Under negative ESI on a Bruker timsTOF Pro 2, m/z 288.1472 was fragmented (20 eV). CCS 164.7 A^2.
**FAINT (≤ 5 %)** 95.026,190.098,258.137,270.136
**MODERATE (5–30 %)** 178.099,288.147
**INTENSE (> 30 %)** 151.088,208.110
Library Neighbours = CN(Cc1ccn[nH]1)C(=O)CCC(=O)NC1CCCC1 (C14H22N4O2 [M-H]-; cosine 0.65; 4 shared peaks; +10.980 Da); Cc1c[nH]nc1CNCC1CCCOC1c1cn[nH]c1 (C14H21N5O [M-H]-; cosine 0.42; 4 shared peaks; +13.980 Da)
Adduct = [M-H]-
Formula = C14H19N5O2
Fragments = 208.110 C10H14N3O2-; 178.099 C9H12N3O-; 151.088 C8H11N2O-
Smiles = c1(C2OCCCC2C(=O)N(C)Cc2cc[nH]n2)cn[nH]c1
Name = (2R,3R)-N-methyl-N-[(1H-pyrazol-3-yl)methyl]-2-(1H-pyrazol-4-yl)oxane-3-carboxamide
